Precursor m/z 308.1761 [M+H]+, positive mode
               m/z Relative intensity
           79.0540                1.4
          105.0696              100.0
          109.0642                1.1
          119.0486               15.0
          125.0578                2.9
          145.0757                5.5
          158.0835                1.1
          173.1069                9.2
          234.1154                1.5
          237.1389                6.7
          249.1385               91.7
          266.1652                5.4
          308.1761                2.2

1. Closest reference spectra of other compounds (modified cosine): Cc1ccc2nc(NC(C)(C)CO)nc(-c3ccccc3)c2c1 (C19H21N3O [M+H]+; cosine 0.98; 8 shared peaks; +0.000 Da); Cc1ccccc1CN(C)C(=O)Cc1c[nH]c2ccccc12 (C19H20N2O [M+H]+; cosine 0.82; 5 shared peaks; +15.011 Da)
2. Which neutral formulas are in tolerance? C19H21N3O (+1.2 ppm), C11H22F5N3O (+1.7 ppm), C9H19F2N9O (+2.5 ppm), C9H22FN9S (-4.8 ppm), C18H26ClNO (-4.8 ppm); 9 CHNOPSFCl formulas within 5 ppm
3. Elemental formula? C19H21N3O
4. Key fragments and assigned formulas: 266.1652 C17H20N3+; 249.1385 C17H17N2+; 237.1389 C16H17N2+; 173.1069 C11H13N2+; 145.0757 C9H9N2+; 105.0696 C8H9+
5. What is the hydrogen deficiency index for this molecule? 11
6. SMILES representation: CC(=O)NCCc1nc2ccccc2n1CCc1ccccc1
7. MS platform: Orbitrap ID-X
8. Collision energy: NCE 45%
